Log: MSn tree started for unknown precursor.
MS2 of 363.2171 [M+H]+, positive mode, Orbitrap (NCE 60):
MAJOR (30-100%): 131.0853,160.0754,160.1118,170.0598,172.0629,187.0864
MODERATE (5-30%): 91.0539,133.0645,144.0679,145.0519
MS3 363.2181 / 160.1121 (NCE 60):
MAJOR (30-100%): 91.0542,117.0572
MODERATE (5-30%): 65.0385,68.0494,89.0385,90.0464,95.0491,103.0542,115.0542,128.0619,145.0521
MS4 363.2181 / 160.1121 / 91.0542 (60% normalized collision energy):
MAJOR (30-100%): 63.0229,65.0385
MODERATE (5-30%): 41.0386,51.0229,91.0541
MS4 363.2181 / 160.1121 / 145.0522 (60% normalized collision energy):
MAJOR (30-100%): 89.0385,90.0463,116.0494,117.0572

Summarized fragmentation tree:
C22H27N4O+, minus C11H13N3O gives C11H14N+, minus C4H7N gives C7H7+
{"formula": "C22H26N4O", "smiles": "COc1ccc(-c2[nH]ncc2CN2CC(CN)C(c3ccccc3)C2)cc1"}
